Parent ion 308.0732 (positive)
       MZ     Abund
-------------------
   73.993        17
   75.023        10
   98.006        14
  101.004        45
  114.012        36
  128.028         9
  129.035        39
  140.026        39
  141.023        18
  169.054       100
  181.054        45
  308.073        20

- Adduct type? [M+H]+
- Possible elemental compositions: C13H14ClN5S (+0.3 ppm), C11H10FN7OS (+2.5 ppm), C10H15ClFN5OS (-3.5 ppm), C8H18ClNO9 (-3.5 ppm); 30 CHNOPSFCl formulas within 5 ppm
- Anyone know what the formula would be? C13H14ClN5S
- IHD? 9
- Groups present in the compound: aniline nitrogen, nitrile, thioether, benzene ring, aryl chloride
- SMILES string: CCn1c(CNc2ccc(Cl)cc2)nnc1SCC#N
- Instrument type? Orbitrap ID-X, MSn scans merged into one pseudo-MS2
- CE: stepped or merged NCE 20/30/40/60
